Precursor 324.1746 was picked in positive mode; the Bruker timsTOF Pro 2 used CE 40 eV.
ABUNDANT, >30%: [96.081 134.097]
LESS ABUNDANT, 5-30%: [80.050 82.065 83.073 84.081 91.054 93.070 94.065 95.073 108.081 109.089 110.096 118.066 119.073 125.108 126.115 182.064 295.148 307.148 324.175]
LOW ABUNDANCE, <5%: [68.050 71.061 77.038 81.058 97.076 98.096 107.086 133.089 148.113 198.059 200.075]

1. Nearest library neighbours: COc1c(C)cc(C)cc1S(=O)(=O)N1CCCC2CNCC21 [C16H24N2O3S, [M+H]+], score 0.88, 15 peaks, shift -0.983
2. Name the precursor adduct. [M+H]+
3. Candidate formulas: C16H25N3O2S (+1.8 ppm), C15H27ClFNO3 (+3.0 ppm), C11H26ClN7S (+4.4 ppm), C16H22FN3O3 (+8.7 ppm), C14H24F3N3S (+9.3 ppm); 27 CHNOPSFCl formulas within 10 ppm
4. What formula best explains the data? C16H25N3O2S
5. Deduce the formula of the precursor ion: C16H26N3O2S+
6. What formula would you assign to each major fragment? 134.097 C9H12N+; 125.108 C7H13N2+; 96.081 C6H10N+; 95.073 C6H9N+; 84.081 C5H10N+
7. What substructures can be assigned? secondary amine, aniline nitrogen, sulfonamide, benzene ring, piperidine, pyrrolidine
8. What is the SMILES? Cc1ccc(S(=O)(=O)N2CCCC3CNCC32)cc1N(C)C
9. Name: 5-[(4aS,7aS)-octahydro-1H-pyrrolo[3,4-b]pyridine-1-sulfonyl]-N,N,2-trimethylaniline
